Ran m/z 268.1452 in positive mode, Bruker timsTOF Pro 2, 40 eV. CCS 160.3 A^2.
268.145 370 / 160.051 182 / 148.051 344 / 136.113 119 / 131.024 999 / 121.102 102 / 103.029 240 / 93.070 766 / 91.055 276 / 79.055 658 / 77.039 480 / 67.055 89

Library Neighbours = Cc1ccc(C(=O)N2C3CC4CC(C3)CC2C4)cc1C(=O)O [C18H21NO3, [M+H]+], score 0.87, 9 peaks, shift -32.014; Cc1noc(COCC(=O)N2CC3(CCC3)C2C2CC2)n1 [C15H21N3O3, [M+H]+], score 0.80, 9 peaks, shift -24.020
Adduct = [M+H]+
Neutral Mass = 267.1372
Formula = C16H17N3O
Fragments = 148.051 C7H6N3O+, 131.024 C7H3N2O+, 93.070 C7H9+, 79.055 C6H7+, 77.039 C6H5+
Smiles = C1C2C3CCC(C3)C2CN1C(=O)c1cnccc1C#N
